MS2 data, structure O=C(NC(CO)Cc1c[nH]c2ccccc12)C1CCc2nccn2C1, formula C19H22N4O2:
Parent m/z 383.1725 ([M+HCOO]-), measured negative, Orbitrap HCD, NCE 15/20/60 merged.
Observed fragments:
41.998, 15.4 [CNO-]; 44.998, 3.6; 93.045, 2.3 [C5H5N2-]; 121.077, 14.2 [C7H9N2-]; 146.072, 7.7 [C8H8N3-]; 147.056, 2.8 [C8H7N2O-]; 154.066, 7.8 [C11H8N-]; 164.082, 11.6 [C8H10N3O-]; 337.167, 100.0 [C19H21N4O2-]
